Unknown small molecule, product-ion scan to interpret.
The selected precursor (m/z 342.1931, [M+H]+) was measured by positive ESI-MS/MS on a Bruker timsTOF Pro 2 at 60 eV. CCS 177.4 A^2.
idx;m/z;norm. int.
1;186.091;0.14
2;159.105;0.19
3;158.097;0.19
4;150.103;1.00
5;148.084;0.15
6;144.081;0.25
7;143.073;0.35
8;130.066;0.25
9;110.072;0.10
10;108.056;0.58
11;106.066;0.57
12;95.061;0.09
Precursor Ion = C18H24N5O2+
Fragments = 159.105 C11H13N+; 158.097 C11H12N+; 150.103 C8H12N3+; 144.081 C10H10N+; 143.073 C10H9N+; 130.066 C9H8N+; 108.056 C5H6N3+; 106.066 C7H8N+
Formula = C18H23N5O2
Smiles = CNC(=O)Cc1ccc(NC2CCCN(c3cnn(C)c3)C2=O)cc1
